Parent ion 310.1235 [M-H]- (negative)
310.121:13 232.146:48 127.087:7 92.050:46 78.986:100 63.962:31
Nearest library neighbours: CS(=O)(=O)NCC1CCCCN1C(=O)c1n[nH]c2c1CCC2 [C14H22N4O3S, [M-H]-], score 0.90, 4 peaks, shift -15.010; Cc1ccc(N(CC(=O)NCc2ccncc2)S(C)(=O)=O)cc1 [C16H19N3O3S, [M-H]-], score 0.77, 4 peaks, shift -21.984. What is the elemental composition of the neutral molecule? C14H21N3O3S. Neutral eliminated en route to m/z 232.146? CH2O2S. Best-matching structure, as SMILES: CS(=O)(=O)N1CCCCC1C(=O)NCCc1cccnc1. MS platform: Bruker timsTOF Pro 2. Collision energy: stepped 20/40/60 eV. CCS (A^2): 171.8.
